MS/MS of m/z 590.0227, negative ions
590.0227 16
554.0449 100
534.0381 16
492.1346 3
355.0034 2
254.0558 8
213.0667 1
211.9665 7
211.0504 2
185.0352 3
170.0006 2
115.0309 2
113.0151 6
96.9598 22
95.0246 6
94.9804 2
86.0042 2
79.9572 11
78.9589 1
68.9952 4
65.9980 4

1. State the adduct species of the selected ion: [M+Cl]-
2. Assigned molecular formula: C22H17Cl2F6N3O3
3. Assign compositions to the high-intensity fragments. 95.0246 C4H3N2O-; 68.9952 CF3-; 65.9980 C3NO-
4. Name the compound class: Benzene and substituted derivatives / Benzoic acids and derivatives
5. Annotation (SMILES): c1(C(=O)NCC(=O)NCC(F)(F)F)ccc(C2=NOC(c3cc(Cl)cc(Cl)c3)(C(F)(F)F)C2)cc1C
6. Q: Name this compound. Fluralaner
7. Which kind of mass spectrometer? Orbitrap ID-X, MSn scans merged into one pseudo-MS2
8. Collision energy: NCE 15/20/40/60 merged
